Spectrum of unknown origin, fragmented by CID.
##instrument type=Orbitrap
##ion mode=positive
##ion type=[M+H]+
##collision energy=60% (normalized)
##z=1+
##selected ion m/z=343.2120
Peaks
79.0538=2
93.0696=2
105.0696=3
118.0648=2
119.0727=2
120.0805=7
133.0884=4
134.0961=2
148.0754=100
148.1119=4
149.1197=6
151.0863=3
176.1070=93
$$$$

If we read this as [M+H]+, the neutral should be 343.2120 - 1.0073 = 342.2047 Da.
For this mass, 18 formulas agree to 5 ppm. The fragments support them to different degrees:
C14H27ClN8 0.0 ppm, 99%
C16H30ClF3N2 -0.7 ppm, 83%
C12H23FN10O +2.0 ppm, 100%
C19H26N4O2 -2.5 ppm, 100%
C10H28FN8O2P -2.8 ppm, 46%
Equal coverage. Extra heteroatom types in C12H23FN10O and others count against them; C19H26N4O2 stands (-2.5 ppm, RDBE 9).
The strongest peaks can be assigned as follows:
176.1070 C11H14NO+, loss of C8H13N3O
149.1197 C10H15N+, loss of C9H12N3O2
148.1119 C10H14N+, loss of C9H13N3O2
148.0754 C9H10NO+, loss of C10H17N3O
133.0884 C9H11N+, loss of C10H16N3O2
120.0805 C8H10N+, loss of C11H17N3O2
Interpreted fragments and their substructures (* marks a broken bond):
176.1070 *C(=O)c1ccc(N(CC)CC)cc1
149.1197 *c1ccc(N(CC)CC)cc1
148.1119 *c1ccc(N(CC)CC)cc1
Record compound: 3-{1-[4-(DIETHYLAMINO)BENZOYL]PIPERIDIN-4-YL}-1,2-OXAZOL-5-AMINE [C19H26N4O2] CCN(CC)c1ccc(C(=O)N2CCC(c3cc(N)on3)CC2)cc1
